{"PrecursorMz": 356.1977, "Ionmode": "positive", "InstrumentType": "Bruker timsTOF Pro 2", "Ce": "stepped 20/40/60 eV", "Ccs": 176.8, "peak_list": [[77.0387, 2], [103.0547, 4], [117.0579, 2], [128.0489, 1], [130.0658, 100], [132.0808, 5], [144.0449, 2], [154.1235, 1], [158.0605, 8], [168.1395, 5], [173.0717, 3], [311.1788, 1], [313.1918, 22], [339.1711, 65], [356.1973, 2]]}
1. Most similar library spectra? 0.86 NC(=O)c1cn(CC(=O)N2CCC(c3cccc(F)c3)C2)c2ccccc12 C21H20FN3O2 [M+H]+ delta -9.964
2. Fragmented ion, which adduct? [M+H]+
3. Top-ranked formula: C20H25N3O3
4. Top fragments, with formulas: 339.1711 C20H23N2O3+; 313.1918 C19H25N2O2+; 158.0605 C10H8NO+; 132.0808 C9H10N+; 130.0658 C9H8N+
5. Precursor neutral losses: H3N (ammonia) to 339.1711; CHNO (isocyanic acid) to 313.1918
6. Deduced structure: NC(=O)c1cn(CC(=O)N2CCC(C3CCOCC3)C2)c2ccccc12
